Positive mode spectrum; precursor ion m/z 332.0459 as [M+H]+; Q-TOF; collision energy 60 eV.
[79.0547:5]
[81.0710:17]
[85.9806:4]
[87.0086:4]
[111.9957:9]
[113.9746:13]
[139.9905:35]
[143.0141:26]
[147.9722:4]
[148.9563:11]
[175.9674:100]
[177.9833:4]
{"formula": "C14H15Cl2NO4", "smiles": "O=C(O)C(C(=O)Nc1cc(Cl)c(O)c(Cl)c1)C1CCCC1"}
